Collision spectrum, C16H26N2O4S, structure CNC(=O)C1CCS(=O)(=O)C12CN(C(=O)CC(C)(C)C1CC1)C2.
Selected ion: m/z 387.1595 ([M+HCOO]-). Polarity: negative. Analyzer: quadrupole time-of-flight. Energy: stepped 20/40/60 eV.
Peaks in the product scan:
intense [> 30 %]	277.192, 341.154
moderate [5–30 %]	134.061, 136.076, 140.108, 249.161, 275.177
